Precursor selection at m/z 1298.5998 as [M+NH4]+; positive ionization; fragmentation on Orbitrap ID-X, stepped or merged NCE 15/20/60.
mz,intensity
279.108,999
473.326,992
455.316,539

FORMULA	C59H92O30
CLASS	Terpene glycosides
SMILES	CC1OC(OC(=O)C23CCC4(C)C(=CCC5C6(C)CC(O)C(OC7OC(C(=O)O)C(O)C(O)C7O)C(C)(C(=O)O)C6CCC54C)C2CC(C)(C)CC3O)C(OC2OC(C)C(O)C(OC3OCC(O)(CO)C3OC3OC(CO)C(O)C(O)C3O)C2O)C(O)C1O
